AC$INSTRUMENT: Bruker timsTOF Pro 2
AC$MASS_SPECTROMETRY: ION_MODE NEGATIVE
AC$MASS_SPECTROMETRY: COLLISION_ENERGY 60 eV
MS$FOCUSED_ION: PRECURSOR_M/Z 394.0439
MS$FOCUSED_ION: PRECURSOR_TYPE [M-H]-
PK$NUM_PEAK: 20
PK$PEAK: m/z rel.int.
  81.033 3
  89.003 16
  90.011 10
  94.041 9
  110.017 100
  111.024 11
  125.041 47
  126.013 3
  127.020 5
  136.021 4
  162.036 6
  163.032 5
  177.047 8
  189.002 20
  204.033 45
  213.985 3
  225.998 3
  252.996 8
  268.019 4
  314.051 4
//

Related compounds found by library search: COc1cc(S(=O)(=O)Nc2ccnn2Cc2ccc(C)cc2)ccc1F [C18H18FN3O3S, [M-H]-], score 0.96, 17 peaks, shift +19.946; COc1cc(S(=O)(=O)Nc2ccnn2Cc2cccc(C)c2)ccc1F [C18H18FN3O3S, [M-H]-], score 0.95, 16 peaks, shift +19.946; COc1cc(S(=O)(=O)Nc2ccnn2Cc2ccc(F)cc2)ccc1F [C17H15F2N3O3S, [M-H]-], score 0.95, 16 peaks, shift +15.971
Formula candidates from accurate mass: C12H12F3N5O5S (+0.1 ppm), C17H15ClFN3O3S (+1.3 ppm), C11H16F3NO9S (+3.5 ppm), C11H20Cl2FN3O5S (+6.8 ppm); 198 CHNOPSFCl formulas within 10 ppm
Neutral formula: C17H15ClFN3O3S
Main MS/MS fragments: 204.033 C10H7ClN3-, 125.041 C7H6FO-, 89.003 C6HO-
Putative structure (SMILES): COc1cc(S(=O)(=O)Nc2ccnn2Cc2ccc(Cl)cc2)ccc1F
